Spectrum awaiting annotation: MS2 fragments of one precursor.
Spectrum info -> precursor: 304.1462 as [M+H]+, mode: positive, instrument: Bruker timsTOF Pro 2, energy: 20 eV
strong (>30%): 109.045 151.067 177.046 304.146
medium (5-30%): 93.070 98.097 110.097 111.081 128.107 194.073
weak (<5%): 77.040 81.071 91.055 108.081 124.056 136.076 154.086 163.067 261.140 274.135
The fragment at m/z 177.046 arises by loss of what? C7H13NO
Telltale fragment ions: 109.045 = fluorobenzyl, 91.055 = benzyl/tropylium
Which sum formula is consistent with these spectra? C16H18FN3O2
What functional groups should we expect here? aniline nitrogen, benzene ring, aryl fluoride
Compound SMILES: Fc1ccc(Cc2noc(NC3CCOC3C3CC3)n2)cc1
